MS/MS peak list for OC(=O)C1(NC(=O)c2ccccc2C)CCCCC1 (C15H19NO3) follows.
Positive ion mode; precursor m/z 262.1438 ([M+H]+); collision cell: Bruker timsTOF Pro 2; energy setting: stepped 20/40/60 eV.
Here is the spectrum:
s, >30%: [91.0547 119.0497]
m, 5-30%: [98.0967]
CCS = 158.7
